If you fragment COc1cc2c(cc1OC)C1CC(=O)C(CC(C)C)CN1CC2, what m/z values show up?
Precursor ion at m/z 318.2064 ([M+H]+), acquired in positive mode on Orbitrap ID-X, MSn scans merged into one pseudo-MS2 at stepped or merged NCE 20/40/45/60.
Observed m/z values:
318.2060, int 999 C19H28NO3+
190.0861, int 706 C11H12NO2+
206.1175, int 410 C12H16NO2+
191.1065, int 405 C12H15O2+
165.0910, int 278 C10H13O2+
162.0912, int 243 C10H12NO+
220.1331, int 240 C13H18NO2+
160.0881, int 216 C11H12O+
115.0541, int 129 C9H7+
191.0939, int 129 C11H13NO2+
192.1018, int 125 C11H14NO2+
145.0646, int 123 C10H9O+
188.0704, int 119 C11H10NO2+
205.1097, int 113 C12H15NO2+
117.0697, int 96 C9H9+
160.0755, int 89 C10H10NO+
